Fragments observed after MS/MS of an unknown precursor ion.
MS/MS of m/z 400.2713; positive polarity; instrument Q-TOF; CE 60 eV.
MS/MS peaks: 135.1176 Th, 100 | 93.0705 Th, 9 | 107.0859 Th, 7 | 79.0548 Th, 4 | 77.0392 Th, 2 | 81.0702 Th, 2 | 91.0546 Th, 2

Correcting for [M+H]+, the parent compound comes out at 400.2713 - 1.0073 = 399.2640 Da.
31 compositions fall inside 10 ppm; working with C22H33N5O2 (+1.5 ppm; RDBE 9).
Main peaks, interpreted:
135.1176 C10H15+, loss of C12H19N5O2
107.0859 C8H11+, loss of C14H23N5O2
93.0705 C7H9+, loss of C15H25N5O2
79.0548 C6H7+, loss of C16H27N5O2
Parts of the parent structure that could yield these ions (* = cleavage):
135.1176 *C12CC3CC(CC(C3)C1)C2
The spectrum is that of 2-[4-(adamantane-1-carbonyl)piperazin-1-yl]-N-(1,3-dimethyl-1H-pyrazol-5-yl)acetamide, C22H33N5O2, SMILES C12(C(=O)N3CCN(CC(=O)Nc4cc(C)nn4C)CC3)CC3CC(CC(C3)C1)C2.
Any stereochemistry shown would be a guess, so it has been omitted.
